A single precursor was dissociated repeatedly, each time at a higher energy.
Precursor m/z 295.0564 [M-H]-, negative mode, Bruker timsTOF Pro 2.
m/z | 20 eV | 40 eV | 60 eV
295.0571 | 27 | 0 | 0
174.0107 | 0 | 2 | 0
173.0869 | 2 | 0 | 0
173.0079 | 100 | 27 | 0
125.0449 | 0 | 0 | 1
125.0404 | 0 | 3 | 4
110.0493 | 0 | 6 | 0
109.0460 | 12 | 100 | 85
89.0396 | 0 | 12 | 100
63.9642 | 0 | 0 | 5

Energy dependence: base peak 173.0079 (C7H6FO2S-) at low CE -> 89.0396 (C7H5-) at high CE.
fragments: 173.0079 C7H6FO2S-; 109.0460 C7H6F-; 89.0396 C7H5-
formula: C13H13FN2O3S
smiles: Cc1ccc(S(=O)(=O)Nc2nocc2C2CC2)cc1F
